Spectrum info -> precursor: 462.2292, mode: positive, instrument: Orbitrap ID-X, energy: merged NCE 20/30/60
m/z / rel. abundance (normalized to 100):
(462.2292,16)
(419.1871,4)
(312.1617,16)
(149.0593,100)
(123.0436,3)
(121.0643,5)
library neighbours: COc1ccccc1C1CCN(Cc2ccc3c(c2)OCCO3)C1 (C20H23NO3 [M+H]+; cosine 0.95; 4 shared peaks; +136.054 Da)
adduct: [M+H]+
formula: C26H28FN5O2
fragments: 419.1871 C24H24FN4O2+; 312.1617 C17H19FN5+; 149.0593 C9H9O2+; 121.0643 C8H9O+
smiles: Fc1ccccc1N1CCN(c2ncc3c(n2)CCN(Cc2ccc4c(c2)OCCO4)C3)CC1
